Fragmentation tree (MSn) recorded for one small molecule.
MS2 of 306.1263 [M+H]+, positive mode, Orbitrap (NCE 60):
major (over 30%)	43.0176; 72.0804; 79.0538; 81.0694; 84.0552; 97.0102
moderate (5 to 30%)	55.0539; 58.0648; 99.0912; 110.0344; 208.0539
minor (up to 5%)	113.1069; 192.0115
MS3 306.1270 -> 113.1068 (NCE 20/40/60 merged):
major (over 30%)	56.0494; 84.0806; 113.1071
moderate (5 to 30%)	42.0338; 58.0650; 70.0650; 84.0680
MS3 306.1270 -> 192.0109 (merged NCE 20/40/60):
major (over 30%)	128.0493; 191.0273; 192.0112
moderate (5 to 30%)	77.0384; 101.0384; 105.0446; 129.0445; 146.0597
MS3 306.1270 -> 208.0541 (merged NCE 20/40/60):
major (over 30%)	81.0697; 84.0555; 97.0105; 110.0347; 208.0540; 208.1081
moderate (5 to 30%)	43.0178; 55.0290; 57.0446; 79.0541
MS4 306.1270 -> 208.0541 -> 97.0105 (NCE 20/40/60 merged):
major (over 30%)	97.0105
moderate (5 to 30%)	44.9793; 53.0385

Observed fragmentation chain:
C15H20N3O2S+ -(C6H10O)-> C9H10N3OS+ -(C4H5N3O)-> C5H5S+
Elemental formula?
C15H19N3O2S
Top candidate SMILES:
O=C(Cc1ccsc1)Nc1cnn(CC2CCCCO2)c1
